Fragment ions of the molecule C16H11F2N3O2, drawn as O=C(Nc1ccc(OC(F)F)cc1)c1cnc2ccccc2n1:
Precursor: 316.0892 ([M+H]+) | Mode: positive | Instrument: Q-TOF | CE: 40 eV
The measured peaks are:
| m/z (Th) | Abund | ion |
| :--- | :--- | :--- |
| 77.039 | 4 | C6H5+ |
| 102.034 | 13 | C7H4N+ |
| 104.050 | 10 | C7H6N+ |
| 119.060 | 5 |  |
| 129.045 | 100 | C8H5N2+ |
| 131.061 | 45 | C8H7N2+ |
| 159.049 | 3 | C7H7F2NO+ |
| 170.042 | 3 | C8H6F2NO+ |
| 193.076 | 6 |  |
| 206.084 | 2 |  |
| 219.080 | 3 |  |
| 220.087 | 30 | C14H10N3+ |
| 221.084 | 17 |  |
| 237.090 | 2 |  |
| 248.082 | 15 |  |
| 249.090 | 12 | C15H11N3O+ |
| 271.069 | 3 |  |
| 288.095 | 11 | C15H12F2N3O+ |
| 298.079 | 6 | C16H10F2N3O+ |
| 316.090 | 4 | C16H12F2N3O2+ |
